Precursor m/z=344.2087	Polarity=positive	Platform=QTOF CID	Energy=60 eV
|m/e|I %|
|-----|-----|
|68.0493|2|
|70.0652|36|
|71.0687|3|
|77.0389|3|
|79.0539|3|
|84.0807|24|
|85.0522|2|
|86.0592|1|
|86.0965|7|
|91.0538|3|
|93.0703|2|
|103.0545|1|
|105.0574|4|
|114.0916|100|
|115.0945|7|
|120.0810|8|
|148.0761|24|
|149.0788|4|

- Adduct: [M+H]+
- Mass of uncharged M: 343.2008
- Formulas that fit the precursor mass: C18H25N5O2 (+1.7 ppm), C17H29NO6 (+5.6 ppm), C11H30FN7S2 (+7.6 ppm), C15H29N5O2S (-8.1 ppm); 29 CHNOPSFCl formulas within 10 ppm
- Elemental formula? C18H25N5O2
- Diagnostic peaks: 77.0389 = phenyl
- Functional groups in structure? amide, tertiary amine, aniline nitrogen, benzene ring, morpholine, pyrazole
- Translate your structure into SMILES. CN(C)c1ccc(C(=O)Nc2cnn(CCN3CCOCC3)c2)cc1
